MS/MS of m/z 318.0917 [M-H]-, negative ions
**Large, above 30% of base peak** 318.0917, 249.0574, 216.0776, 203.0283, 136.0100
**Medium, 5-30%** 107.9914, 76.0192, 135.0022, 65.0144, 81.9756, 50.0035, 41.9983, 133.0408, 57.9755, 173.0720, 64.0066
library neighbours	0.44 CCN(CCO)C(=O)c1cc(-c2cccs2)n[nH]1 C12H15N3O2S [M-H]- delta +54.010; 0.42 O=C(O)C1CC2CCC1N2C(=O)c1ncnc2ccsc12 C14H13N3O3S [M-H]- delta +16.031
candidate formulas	C15H17N3O3S (-0.3 ppm), C18H13F4N (+1.8 ppm), C11H20ClF2NO5 (-2.6 ppm), C12H15F2N3O5 (+3.1 ppm), C9H23Cl2N5OS (-3.3 ppm); 29 CHNOPSFCl formulas within 5 ppm
formula	C15H17N3O3S
fragments	203.0283 C10H7N2OS-, 136.0100 C6H4N2S-, 135.0022 C6H3N2S-
smiles	C1COCCN1C(=O)c1sc(NC(=O)C2CC2)c(C#N)c1C
name	N-[3-cyano-4-methyl-5-(morpholin-4-ylcarbonyl)thien-2-yl]cyclopropanecarboxamide
instrument	Orbitrap ID-X, MSn scans merged into one pseudo-MS2
collision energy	merged NCE 20/40/60
